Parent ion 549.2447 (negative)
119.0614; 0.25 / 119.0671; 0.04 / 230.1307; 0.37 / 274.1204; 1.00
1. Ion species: [2M-H]-
2. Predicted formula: C14H17N3O3
3. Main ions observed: 274.1204 C14H16N3O3-, 230.1307 C13H16N3O-, 119.0614 C7H7N2-
4. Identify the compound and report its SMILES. O=C(O)C1CCCN(C(=O)c2cncnc2C2CC2)C1
5. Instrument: Bruker timsTOF Pro 2
6. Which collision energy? 20/40/60 eV combined
7. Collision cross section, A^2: 230.3
